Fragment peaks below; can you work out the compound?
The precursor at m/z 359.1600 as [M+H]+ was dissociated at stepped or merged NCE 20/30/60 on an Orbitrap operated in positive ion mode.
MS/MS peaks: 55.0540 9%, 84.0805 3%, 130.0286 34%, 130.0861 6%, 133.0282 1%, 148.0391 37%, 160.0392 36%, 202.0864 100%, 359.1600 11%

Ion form [M+H]+; neutral M computed as 359.1600 - 1.0073 = 358.1527.
Filtering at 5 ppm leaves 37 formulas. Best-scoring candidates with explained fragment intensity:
C19H22N2O5 -0.4 ppm, 100%
C12H22N8O3S -2.3 ppm, 100%
C13H23N6O4P +2.5 ppm, 100%
C12H19FN8O4 +3.9 ppm, 100%
Tie-break: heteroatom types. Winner C19H22N2O5 (-0.4 ppm, RDBE 10); runner-up C12H22N8O3S needs more element kinds.
Explaining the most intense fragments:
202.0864 C12H12NO2+, loss of C7H11NO3
160.0392 C9H6NO2+, loss of C10H17NO3
148.0391 C8H6NO2+, loss of C11H17NO3
130.0861 C6H12NO2+, loss of C13H11NO3
130.0286 C8H4NO+, loss of C11H19NO4
55.0540 C4H7+, loss of C15H16N2O5
Proposed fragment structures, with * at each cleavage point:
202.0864 *C(C(C)C)N1C(=O)c2ccccc2C1=O
160.0392 *C(*)N1C(=O)c2ccccc2C1=O
148.0391 *N1C(=O)c2ccccc2C1=O
130.0861 *N1CCC(C)(C(=O)O)C1
In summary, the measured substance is c1cccc2c1C(=O)N(C(C(=O)N1CCC(C)(C(=O)O)C1)C(C)C)C2=O, of composition C19H22N2O5.
